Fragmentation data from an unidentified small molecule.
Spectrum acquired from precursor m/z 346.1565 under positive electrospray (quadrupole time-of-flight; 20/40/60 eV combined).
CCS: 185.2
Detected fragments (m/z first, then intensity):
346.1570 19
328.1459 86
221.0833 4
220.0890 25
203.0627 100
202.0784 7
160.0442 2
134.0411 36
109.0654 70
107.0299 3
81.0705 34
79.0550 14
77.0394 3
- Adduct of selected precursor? [M+H]+
- Anyone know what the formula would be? C18H20FN3O3
- Annotation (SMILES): Cn1nc(C(=O)NC2CCCCC2C(=O)O)cc1-c1ccc(F)cc1
